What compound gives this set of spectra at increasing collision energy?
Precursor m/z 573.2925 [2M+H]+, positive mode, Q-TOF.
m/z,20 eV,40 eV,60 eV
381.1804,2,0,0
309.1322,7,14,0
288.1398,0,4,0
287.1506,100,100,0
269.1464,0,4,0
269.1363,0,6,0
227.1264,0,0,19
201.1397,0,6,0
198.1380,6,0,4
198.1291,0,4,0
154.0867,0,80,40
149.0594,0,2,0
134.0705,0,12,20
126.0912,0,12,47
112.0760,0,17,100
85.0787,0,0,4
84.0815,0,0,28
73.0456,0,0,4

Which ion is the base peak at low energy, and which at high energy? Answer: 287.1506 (C15H19N4O2+) and 112.0760 (C6H10NO+), respectively.
{"fragments": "287.1506 C15H19N4O2+; 154.0867 C8H12NO2+; 134.0705 C7H8N3+; 126.0912 C7H12NO+; 112.0760 C6H10NO+; 84.0815 C5H10N+", "formula": "C15H18N4O2", "smiles": "CC(=O)N1CCCC(C(=O)Nc2ccc3c[nH]nc3c2)C1"}
